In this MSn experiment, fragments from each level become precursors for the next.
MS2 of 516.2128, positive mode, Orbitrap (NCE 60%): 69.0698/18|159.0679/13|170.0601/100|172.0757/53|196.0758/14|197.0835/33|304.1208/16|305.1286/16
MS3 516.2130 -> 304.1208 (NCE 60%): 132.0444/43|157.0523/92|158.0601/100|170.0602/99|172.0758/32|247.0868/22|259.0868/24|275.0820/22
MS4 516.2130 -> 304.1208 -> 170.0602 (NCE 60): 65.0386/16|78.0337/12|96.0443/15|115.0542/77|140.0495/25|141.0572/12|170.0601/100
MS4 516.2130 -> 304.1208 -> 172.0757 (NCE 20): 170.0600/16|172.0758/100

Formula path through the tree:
C29H30N3O6+ -(C10H14NO4)-> C19H16N2O2+ -(C8H8NO)-> C11H8NO+
C29H30N3O6+ -(C10H14NO4)-> C19H16N2O2+ -(C8H6NO)-> C11H10NO+
Determine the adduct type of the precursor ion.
[M]+
Write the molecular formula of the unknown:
C29H30N3O6+
What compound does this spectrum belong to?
CY2-SE
Proposed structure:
CCN1C(=CC=Cc2oc3ccccc3[n+]2CCCCCC(=O)ON2C(=O)CCC2=O)Oc2ccccc21
